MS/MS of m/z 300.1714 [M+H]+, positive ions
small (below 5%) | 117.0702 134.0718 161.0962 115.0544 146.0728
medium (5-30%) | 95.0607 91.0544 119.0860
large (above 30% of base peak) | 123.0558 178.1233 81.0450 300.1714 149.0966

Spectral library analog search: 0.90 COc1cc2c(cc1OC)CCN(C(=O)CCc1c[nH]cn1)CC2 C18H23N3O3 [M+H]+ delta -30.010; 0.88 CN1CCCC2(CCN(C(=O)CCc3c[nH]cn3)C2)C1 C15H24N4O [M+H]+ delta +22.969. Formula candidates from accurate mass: C11H27Cl2N5 (-0.8 ppm), C17H21N3O2 (+2.5 ppm), C11H23F2N3O4 (-5.1 ppm); 22 CHNOPSFCl formulas within 10 ppm. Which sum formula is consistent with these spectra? C17H21N3O2. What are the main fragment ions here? 178.1233 C11H16NO+, 123.0558 C6H7N2O+, 81.0450 C4H5N2+. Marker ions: 91.0544 = benzyl/tropylium. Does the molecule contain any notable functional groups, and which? amide; methoxy; benzene ring; imidazole. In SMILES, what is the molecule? COc1ccc2c(c1)CCN(C(=O)CCc1ncc[nH]1)CC2. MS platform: Bruker timsTOF Pro 2. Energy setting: 20/40/60 eV combined. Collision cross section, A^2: 165.2.
